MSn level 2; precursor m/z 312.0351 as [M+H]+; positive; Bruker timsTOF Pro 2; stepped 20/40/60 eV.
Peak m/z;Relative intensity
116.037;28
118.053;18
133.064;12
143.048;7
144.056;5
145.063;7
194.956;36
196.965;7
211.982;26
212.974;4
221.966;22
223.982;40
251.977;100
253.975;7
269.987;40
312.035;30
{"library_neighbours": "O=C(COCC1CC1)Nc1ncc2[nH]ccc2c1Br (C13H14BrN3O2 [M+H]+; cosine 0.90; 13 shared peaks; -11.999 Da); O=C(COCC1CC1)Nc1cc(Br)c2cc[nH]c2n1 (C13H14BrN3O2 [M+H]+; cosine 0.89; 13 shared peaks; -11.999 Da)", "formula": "C12H14BrN3O2", "groups": "amide; pyridine; aryl bromide", "smiles": "CC(C)OCC(=O)Nc1cc(Br)c2cc[nH]c2n1"}
